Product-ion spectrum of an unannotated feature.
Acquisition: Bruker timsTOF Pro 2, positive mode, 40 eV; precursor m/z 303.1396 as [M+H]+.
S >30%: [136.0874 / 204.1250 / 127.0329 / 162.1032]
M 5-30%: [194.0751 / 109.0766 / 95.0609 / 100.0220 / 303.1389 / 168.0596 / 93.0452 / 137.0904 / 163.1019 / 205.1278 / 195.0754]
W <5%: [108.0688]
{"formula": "C14H18N6S", "smiles": "Cc1nccc(N2CCN(c3nc(C4CC4)ns3)CC2)n1"}
